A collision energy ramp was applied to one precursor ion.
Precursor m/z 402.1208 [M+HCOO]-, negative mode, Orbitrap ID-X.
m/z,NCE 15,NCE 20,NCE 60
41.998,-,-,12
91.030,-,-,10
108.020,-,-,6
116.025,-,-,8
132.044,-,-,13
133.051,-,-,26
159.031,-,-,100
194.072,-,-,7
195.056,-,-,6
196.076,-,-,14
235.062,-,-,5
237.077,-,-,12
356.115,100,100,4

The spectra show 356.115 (C20H14N5O2-) as the strongest signal at low energy, with 159.031 (C7H3N4O-) taking its place at high energy.
Assigned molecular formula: C20H15N5O2. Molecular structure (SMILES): O=C(Nc1ccccc1)c1cccc(C(=O)Nc2ccc3nncn3c2)c1.
